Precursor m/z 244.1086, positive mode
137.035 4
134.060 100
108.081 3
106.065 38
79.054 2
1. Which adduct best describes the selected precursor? [M+H]+
2. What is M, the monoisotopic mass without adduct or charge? 243.1008
3. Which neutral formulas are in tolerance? C13H13N3O2 (+2.2 ppm), C10H17ClF3N (+4.8 ppm), C7H15F2N3O4 (-7.2 ppm), C5H18ClN7S (-8.1 ppm); 14 CHNOPSFCl formulas within 10 ppm
4. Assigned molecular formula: C13H13N3O2
5. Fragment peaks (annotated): 134.060 C8H8NO+; 106.065 C7H8N+
6. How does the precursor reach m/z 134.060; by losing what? C5H6N2O
7. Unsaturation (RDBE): 9
8. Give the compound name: N-(4,5,6,7-tetrahydro-1-benzofuran-4-yl)pyrazine-2-carboxamide
9. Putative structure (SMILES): O=C(NC1CCCc2occc21)c1cnccn1
10. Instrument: Bruker timsTOF Pro 2
11. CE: 20 eV
12. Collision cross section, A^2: 172.6
